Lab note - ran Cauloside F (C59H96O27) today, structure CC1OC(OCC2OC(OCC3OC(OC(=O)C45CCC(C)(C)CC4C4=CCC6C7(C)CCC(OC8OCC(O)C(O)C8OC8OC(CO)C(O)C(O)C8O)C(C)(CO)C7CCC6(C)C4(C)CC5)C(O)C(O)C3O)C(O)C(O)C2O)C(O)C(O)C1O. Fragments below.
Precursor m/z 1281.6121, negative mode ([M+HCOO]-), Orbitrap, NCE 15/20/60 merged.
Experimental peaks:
101.0242:100[C4H5O3-] 71.0131:94 89.0241:53[C3H5O3-]
